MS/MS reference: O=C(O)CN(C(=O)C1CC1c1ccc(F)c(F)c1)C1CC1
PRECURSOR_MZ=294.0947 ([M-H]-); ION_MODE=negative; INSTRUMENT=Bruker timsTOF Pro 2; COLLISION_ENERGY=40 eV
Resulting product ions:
#,mz,RelativeIntensity %,Ion
1,93.0145,22,C6H2F-
2,113.0205,67,C6H3F2-
3,127.0359,34,C7H5F2-
4,141.0333,5,C10H5O-
5,151.0366,16,C9H5F2-
6,153.0518,39,C9H7F2-
7,161.0403,7,C10H6FO-
8,165.0511,9,C10H7F2-
9,166.0228,7,
10,177.0530,5,
11,179.0312,100,C10H5F2O-
12,180.0388,8,C10H6F2O-
